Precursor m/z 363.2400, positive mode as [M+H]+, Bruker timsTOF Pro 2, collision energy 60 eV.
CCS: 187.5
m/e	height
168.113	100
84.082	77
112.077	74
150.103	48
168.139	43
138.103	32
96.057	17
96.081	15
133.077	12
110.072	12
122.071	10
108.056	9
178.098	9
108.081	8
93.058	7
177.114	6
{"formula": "C19H30N4O3", "name": "1-(2,2-dimethylpropanoyl)-N-[5-(oxan-4-yl)-1H-pyrazol-3-yl]piperidine-3-carboxamide", "smiles": "CC(C)(C)C(=O)N1CCCC(C(=O)Nc2cc(C3CCOCC3)[nH]n2)C1"}
